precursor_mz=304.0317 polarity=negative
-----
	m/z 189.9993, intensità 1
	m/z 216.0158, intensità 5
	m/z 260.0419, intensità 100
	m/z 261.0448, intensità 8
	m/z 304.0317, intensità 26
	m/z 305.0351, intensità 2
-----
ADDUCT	[M-H]-
FORMULA	C11H15NO5S2
FRAGMENTS	260.0419 C10H14NO3S2-, 216.0158 C8H10NO2S2-
NEUTRAL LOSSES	CO2 (carbon dioxide) to 260.0419
RDBE	5
SMILES	Cc1cc(C)c(S(=O)(=O)N2CCOC(C(=O)O)C2)s1
INSTRUMENT	Bruker timsTOF Pro 2
COLLISION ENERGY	20 eV
CCS	162.8
